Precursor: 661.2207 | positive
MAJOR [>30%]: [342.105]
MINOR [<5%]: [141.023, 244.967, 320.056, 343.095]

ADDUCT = [2M+Na]+
FORMULA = C16H18FN3OS
INSTRUMENT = Bruker timsTOF Pro 2
COLLISION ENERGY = 40 eV
CCS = 229.3
